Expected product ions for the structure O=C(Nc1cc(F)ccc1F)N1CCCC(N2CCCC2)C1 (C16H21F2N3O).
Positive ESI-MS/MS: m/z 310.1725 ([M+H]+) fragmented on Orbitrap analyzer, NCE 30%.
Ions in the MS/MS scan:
strong (>30%): 84.0806 [C5H10N+] 239.0991 [C12H13F2N2O+] 181.1335 [C10H17N2O+] 310.1726 [C16H22F2N3O+]
medium (5-30%): 155.1541 [C9H19N2+] 112.0755 [C6H10NO+] 110.0600 [C6H8NO+] 153.1385 [C9H17N2+]
